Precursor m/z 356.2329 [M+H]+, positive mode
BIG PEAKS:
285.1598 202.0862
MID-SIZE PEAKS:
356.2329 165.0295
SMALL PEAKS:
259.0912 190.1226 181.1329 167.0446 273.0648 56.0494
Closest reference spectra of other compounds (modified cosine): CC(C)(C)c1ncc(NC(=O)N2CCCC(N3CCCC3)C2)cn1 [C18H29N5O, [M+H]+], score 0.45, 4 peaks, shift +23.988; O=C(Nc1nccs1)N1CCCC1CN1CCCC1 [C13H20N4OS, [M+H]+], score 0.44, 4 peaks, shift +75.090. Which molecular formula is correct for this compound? C21H29N3O2. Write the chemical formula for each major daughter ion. 285.1598 C17H21N2O2+; 202.0862 C12H12NO2+. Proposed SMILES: COCCn1cc(C(=O)N2CCCC2CN2CCCC2)c2ccccc21. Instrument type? Orbitrap ID-X. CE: NCE 30.
